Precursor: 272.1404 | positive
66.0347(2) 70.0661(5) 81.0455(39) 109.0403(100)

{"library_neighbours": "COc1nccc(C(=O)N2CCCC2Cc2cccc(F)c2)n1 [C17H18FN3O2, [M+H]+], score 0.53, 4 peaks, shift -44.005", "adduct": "[M+H]+", "candidate_formulas": "C9H23Cl2N5 (+0.3 ppm), C12H18FN3O3 (-0.4 ppm), C10H20F3N3S (+0.4 ppm), C15H17N3O2 (+3.9 ppm), C12H21ClF3N (+6.1 ppm); 19 CHNOPSFCl formulas within 10 ppm", "formula": "C15H17N3O2", "diagnostic_ions": "70.0661 = pyrrolinium (proline/pyrrolidine immonium)", "smiles": "Cc1nc(C(=O)N2CCC(Oc3ccccc3)C2)c[nH]1", "instrument": "Bruker timsTOF Pro 2", "collision_energy": "60 eV"}
